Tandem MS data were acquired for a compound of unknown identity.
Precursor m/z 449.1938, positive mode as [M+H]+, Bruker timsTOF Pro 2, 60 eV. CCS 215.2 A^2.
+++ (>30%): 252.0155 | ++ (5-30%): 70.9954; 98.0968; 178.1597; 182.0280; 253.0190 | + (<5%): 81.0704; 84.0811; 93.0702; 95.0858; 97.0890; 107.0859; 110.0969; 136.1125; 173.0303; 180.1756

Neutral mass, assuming [M+H]+: 449.1938 - 1.0073 = 448.1865 Da.
205 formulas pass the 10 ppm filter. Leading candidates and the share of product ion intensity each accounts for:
C20H33FN2O4S2 -0.1 ppm, 93%
C17H29ClF4N4O3 +0.2 ppm, 93%
C23H32N2O3S2 +2.4 ppm, 93%
Tie-break: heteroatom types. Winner C23H32N2O3S2 (+2.4 ppm, RDBE 9); runner-up C20H33FN2O4S2 needs more element kinds.
Peak-by-peak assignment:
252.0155 C11H10NO2S2+, loss of C12H23NO
180.1756 C12H22N+, loss of C11H11NO3S2
178.1597 C12H20N+, loss of C11H13NO3S2
110.0969 C7H12N+, loss of C16H21NO3S2
98.0968 C6H12N+, loss of C17H21NO3S2
95.0858 C7H11+, loss of C16H22N2O3S2
84.0811 C5H10N+, loss of C18H23NO3S2; tetrahydropyridinium (piperidine type)
The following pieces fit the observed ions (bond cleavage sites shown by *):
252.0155 *Cc1csc(-c2ccc(S(C)(=O)=O)cc2)n1
180.1756 *C1CCC(C)CC1C1CCCCN1*
178.1597 *C1CCC(C)CC1C1CCCCN1*
98.0968 *CN1CCCCC1*
Solution: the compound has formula C23H32N2O3S2 and SMILES CC1CCC(O)C(C2CCCCN2Cc2csc(-c3ccc(S(C)(=O)=O)cc3)n2)C1.
